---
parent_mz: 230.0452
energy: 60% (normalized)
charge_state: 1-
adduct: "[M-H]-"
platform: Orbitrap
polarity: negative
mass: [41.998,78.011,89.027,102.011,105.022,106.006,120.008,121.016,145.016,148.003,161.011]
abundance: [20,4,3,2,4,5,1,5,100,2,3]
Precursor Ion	C12H8NO4-
Fragments	145.016 C8H3NO2-, 41.998 CNO-
Diagnostic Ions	41.998 = cyanate
Formula	C12H9NO4
Smiles	C=CCN1C(=O)c2ccc(C(=O)O)cc2C1=O
